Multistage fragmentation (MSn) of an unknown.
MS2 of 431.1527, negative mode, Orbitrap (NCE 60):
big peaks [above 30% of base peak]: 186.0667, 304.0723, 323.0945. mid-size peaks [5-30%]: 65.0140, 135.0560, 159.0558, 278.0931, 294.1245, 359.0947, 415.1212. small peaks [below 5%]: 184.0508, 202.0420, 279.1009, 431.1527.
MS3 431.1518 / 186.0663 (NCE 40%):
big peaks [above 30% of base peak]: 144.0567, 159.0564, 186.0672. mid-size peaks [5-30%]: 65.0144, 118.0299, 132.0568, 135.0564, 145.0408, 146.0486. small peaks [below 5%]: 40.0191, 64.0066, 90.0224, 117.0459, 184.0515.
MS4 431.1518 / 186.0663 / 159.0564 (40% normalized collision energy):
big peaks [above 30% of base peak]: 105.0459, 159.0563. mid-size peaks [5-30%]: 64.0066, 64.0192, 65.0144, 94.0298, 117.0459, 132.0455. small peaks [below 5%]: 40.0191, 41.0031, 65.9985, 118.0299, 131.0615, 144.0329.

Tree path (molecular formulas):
C24H20FN4O3-, minus C14H12FNO2 gives C10H8N3O-, minus CHN gives C9H7N2O-
Which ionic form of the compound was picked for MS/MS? [M-H]-. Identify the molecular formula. C24H21FN4O3. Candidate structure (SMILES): COc1ccc(C2C3=C(CCCC3=O)Nc3c(C(=O)Nc4ccc(F)cc4)cnn32)cc1. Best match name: N-(4-FLUOROPHENYL)-9-(4-METHOXYPHENYL)-8-OXO-4H,5H,6H,7H,8H,9H-PYRAZOLO[3,2-B]QUINAZOLINE-3-CARBOXAMIDE.
